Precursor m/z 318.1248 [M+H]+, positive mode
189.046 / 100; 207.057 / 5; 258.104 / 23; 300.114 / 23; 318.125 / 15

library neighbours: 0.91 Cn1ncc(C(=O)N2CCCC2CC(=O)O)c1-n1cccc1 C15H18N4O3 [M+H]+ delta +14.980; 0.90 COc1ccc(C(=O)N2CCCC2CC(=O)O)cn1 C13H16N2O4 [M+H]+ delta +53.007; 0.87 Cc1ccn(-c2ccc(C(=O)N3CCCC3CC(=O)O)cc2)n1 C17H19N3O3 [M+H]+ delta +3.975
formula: C16H16FN3O3
smiles: c1nn(-c2ccccc2F)cc1C(=O)N1CCCC1CC(=O)O
instrument: Bruker timsTOF Pro 2
collision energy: 20 eV
ccs: 173.1
